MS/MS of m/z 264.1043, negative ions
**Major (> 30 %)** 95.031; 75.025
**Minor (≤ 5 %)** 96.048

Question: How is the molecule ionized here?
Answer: [M-H]-
Question: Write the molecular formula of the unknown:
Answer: C14H16FNO3
Question: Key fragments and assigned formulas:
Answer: 95.031 C6H4F-
Question: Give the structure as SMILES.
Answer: c1cccc(F)c1C(=O)N(CC(C)C(=O)O)C1CC1
Question: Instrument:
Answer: Bruker timsTOF Pro 2
Question: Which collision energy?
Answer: 60 eV
Question: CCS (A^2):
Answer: 160.4
